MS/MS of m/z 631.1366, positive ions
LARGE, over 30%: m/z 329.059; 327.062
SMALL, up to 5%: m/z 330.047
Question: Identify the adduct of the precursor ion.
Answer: [2M+Na]+
Question: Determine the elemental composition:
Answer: C14H13ClN4O2
Question: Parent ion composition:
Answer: C28H26Cl2N8NaO4+
Question: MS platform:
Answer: Bruker timsTOF Pro 2
Question: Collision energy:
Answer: 20 eV
Question: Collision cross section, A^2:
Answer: 249.4
